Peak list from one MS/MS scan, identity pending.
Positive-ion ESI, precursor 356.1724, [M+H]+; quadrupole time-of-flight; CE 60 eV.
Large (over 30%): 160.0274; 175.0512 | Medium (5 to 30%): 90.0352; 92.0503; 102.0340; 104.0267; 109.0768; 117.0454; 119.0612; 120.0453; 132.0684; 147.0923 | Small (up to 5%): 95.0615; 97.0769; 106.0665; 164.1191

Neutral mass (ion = [M+H]+): 356.1724 - 1.0073 = 355.1651 Da.
Against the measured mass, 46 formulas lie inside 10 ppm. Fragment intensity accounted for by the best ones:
C15H22FN5O4 -1.3 ppm, 100%
C18H21N5O3 +1.9 ppm, 100%
C16H26N3O4P -2.7 ppm, 100%
C12H22N9O2P +4.8 ppm, 100%
Coverage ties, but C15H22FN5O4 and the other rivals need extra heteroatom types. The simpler C18H21N5O3 is right (+1.9 ppm; RDBE 11).
Fragment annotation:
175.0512 C9H7N2O2+, loss of C9H15N3O
132.0684 C8H8N2+, loss of C10H14N3O3
120.0453 C7H6NO+, loss of C11H16N4O2
119.0612 C7H7N2+, loss of C11H15N3O3
117.0454 C7H5N2+, loss of C11H17N3O3
109.0768 C6H9N2+, loss of C12H13N3O3
102.0340 C7H4N+, loss of C11H18N4O3
92.0503 C6H6N+, loss of C12H16N4O3
90.0352 C6H4N+, loss of C12H18N4O3
Bond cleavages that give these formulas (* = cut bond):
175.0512 *C(=O)c1n[nH]c2c(OC)cccc12
119.0612 *c1n[nH]c2c(*)cccc12
117.0454 *c1n[nH]c2c(*)cccc12
109.0768 *C(*)c1cnn(C)c1C
Conclusion: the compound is COc1cccc2c(C(=O)NC3CCOC3c3cnn(C)c3C)n[nH]c12, formula C18H21N5O3.
